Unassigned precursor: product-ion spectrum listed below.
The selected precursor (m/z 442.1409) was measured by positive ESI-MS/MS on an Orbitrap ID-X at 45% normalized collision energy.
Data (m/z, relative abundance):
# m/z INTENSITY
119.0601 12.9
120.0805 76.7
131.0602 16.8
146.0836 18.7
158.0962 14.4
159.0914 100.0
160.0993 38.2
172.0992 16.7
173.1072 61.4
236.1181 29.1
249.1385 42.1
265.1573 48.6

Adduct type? [M+H]+. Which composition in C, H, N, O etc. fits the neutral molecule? C23H21F2N3O2S. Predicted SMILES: CCn1c(CCc2ccccc2NS(=O)(=O)c2cc(F)ccc2F)nc2ccccc21. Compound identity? N-{2-[2-(1-ETHYL-1H-1,3-BENZODIAZOL-2-YL)ETHYL]PHENYL}-2,5-DIFLUOROBENZENE-1-SULFONAMIDE.
